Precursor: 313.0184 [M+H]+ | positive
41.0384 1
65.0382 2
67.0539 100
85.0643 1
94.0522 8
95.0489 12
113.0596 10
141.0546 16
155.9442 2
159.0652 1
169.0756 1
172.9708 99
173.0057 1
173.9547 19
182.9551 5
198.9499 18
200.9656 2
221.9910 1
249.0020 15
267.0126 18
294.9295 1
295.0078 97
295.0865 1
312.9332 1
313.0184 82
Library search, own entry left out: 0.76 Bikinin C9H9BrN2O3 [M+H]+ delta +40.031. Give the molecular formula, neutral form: C12H13BrN2O3. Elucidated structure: O=C(O)C1CCC(C(=O)Nc2ccc(Br)cn2)C1. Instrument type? Orbitrap ID-X. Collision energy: NCE 20/30/60 merged.
